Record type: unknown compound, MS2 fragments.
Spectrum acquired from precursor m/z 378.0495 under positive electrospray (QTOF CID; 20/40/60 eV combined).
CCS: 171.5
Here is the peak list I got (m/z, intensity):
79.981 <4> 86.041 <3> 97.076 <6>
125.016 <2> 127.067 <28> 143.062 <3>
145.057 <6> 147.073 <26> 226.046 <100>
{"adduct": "[M+H]+", "neutral_mass": "377.0412", "precursor_ion": "C14H15ClF2N3O3S+", "fragments": "226.046 C6H10F2N3O2S+, 147.073 C6H9F2N2+, 145.057 C6H7F2N2+, 127.067 C6H8FN2+, 97.076 C5H9N2+, 79.981 H2NO2S+", "formula": "C14H14ClF2N3O3S", "rdbe": "8", "groups": "sulfonamide, benzene ring, pyrazole, aryl chloride", "smiles": "Cc1nn(C)c(S(=O)(=O)NC2COc3cccc(Cl)c32)c1C(F)F"}
